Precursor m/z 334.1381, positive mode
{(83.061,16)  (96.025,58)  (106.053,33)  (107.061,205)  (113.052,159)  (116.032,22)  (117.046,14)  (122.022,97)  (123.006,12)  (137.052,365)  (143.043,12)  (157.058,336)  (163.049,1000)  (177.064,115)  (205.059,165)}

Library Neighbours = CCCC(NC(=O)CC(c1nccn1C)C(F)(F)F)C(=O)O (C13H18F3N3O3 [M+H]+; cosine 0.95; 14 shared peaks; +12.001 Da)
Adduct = [M+H]+
Neutral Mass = 333.1300
Formula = C14H18F3N3O3
Smiles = CC(C(=O)O)N(C(=O)CC(c1nccn1C)C(F)(F)F)C1CC1
Name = 2-[N-cyclopropyl-4,4,4-trifluoro-3-(1-methyl-1H-imidazol-2-yl)butanamido]propanoic acid
Instrument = Bruker timsTOF Pro 2
Collision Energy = 60 eV
Ccs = 166.9
